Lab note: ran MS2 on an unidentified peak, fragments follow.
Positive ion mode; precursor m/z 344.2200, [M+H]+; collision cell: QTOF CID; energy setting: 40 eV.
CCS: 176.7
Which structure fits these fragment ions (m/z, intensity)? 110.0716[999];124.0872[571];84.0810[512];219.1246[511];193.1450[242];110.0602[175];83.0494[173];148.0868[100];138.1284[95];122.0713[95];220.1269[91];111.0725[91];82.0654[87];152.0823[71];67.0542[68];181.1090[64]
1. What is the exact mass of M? 343.2121
2. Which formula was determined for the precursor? C17H26N7O+
3. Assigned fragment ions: 219.1246 C11H15N4O+; 193.1450 C10H17N4+; 124.0872 C6H10N3+; 110.0716 C5H8N3+; 84.0810 C5H10N+
4. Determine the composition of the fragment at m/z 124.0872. C6H10N3+
5. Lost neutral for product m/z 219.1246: C6H11N3
6. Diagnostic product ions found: 84.0810 = tetrahydropyridinium (piperidine type)
7. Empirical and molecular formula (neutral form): C17H25N7O
8. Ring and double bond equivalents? 9
9. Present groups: amide, aniline nitrogen, piperidine
10. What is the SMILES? CC(C)C(C(=O)N1CCC(N(C)c2cccnn2)CC1)n1cncn1
